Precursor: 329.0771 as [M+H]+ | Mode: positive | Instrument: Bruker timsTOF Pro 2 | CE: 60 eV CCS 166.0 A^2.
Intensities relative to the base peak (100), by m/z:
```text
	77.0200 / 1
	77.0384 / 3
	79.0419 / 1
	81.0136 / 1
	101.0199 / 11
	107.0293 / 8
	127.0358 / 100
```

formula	C14H14F2N2O3S
smiles	COc1cccc(CNS(=O)(=O)Cc2c(F)cccc2F)n1
name	1-(2,6-difluorophenyl)-N-[(6-methoxypyridin-2-yl)methyl]methanesulfonamide
